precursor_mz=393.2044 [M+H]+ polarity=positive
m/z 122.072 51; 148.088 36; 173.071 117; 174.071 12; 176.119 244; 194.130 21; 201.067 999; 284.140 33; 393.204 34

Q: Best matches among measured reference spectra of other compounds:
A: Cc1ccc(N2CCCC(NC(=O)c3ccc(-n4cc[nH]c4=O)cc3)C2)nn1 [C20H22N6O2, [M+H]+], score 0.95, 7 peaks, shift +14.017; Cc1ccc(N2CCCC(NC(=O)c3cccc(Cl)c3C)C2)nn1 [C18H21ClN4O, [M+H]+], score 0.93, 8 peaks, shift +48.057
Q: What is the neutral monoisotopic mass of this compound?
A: 392.1961
Q: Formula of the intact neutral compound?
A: C21H24N6O2
Q: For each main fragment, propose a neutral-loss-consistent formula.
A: 201.067 C11H9N2O2+, 176.119 C10H14N3+, 173.071 C10H9N2O+, 148.088 C8H10N3+, 122.072 C6H8N3+
Q: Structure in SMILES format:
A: Cc1ccc(N2CCCC(NC(=O)c3ccc(-n4c(C)c[nH]c4=O)cc3)C2)nn1
Q: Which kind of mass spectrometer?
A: Bruker timsTOF Pro 2
Q: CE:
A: 40 eV
Q: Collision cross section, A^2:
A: 190.8
